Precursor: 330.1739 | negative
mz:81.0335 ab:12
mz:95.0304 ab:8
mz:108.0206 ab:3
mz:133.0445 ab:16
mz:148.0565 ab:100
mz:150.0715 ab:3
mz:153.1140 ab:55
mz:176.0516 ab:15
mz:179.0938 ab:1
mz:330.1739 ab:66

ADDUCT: [M-H]-
FORMULA: C17H22FN5O
SMILES: CN(C)CCn1cc(NC(=O)NC2CCc3cc(F)ccc32)cn1
INSTRUMENT: Bruker timsTOF Pro 2
COLLISION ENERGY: 20/40/60 eV combined
CCS: 191.0
